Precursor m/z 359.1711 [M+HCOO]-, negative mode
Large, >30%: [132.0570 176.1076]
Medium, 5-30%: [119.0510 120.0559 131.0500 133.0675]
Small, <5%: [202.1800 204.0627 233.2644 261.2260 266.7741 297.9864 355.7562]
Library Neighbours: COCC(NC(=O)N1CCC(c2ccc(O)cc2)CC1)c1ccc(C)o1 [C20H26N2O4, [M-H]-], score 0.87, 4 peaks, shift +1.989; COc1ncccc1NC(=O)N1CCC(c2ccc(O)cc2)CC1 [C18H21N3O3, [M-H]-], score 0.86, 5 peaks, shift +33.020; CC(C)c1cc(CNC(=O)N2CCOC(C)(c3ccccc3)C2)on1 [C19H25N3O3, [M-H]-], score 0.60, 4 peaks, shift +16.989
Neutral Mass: 314.1743
Candidate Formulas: C12H22F4N4O (-0.2 ppm), C10H27N4O5P (+3.2 ppm), C17H22N4O2 (-4.4 ppm); 29 CHNOPSFCl formulas within 10 ppm
Formula: C17H22N4O2
Groups: phenol; urea; benzene ring; piperidine; pyrazole
Smiles: Cc1n[nH]cc1CNC(=O)N1CCC(c2ccc(O)cc2)CC1
Instrument: Bruker timsTOF Pro 2
Collision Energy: 60 eV
Ccs: 243.8
